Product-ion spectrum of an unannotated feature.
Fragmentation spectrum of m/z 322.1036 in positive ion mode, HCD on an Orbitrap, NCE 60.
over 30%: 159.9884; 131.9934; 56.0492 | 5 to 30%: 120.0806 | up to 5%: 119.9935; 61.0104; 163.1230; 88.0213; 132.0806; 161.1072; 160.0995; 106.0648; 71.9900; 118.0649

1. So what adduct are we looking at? [M+H]+
2. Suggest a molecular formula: C15H19N3OS2
3. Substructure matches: amide, aniline nitrogen, thioether, benzene ring, piperazine
4. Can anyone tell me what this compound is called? 2-(4,5-dihydro-1,3-thiazol-2-ylsulfanyl)-1-(4-phenylpiperazin-1-yl)ethanone
5. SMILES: O=C(CSC1=NCCS1)N1CCN(c2ccccc2)CC1
